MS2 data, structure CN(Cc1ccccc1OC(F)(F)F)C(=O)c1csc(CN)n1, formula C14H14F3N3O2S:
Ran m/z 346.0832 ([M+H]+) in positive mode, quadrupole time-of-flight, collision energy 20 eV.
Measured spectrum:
high, > 30 %: 175.037 | mid, 5–30 %: 109.045 143.028 204.064 272.036 329.058 346.084 | low, ≤ 5 %: 111.986 141.012 155.028 243.059
Collision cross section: 169.4
